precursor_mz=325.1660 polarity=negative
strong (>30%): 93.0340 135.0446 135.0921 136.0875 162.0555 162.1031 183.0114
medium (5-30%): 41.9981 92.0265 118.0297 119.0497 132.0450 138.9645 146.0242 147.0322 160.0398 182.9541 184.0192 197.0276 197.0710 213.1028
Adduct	[M-H]-
Formula	C18H22N4O2
Fragments	162.0555 C9H8NO2-; 136.0875 C7H10N3-; 93.0340 C6H5O-
Rdbe	10
Smiles	CC(C)c1nccc(N2CCN(C(=O)c3cccc(O)c3)CC2)n1
Instrument	Orbitrap ID-X
Collision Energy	NCE 60
